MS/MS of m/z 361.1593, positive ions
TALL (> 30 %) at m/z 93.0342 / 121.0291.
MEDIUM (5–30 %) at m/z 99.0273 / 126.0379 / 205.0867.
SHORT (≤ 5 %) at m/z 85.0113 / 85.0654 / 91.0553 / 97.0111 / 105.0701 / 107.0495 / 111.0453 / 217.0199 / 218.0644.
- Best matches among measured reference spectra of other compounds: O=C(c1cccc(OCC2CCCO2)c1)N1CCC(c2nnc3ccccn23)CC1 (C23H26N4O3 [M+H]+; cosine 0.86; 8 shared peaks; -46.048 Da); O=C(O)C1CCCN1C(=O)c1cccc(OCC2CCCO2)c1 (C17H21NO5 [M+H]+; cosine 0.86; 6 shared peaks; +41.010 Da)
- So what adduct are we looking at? [M+H]+
- Formula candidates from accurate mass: C14H27F3N2OS2 (+0.9 ppm), C19H24N2O3S (+3.5 ppm), C16H28N2O3S2 (-5.9 ppm), C15H28Cl2F2N2O (-7.4 ppm); 84 CHNOPSFCl formulas within 10 ppm
- Which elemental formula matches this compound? C19H24N2O3S
- Formula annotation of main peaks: 205.0867 C12H13O3+, 126.0379 C6H8NS+, 121.0291 C7H5O2+, 93.0342 C6H5O+, 85.0654 C5H9O+
- Structure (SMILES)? CCc1cnc(CN(C)C(=O)c2cccc(OCC3CCCO3)c2)s1
- Instrument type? Bruker timsTOF Pro 2
- Which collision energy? 60 eV
- Collision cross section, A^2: 194.2
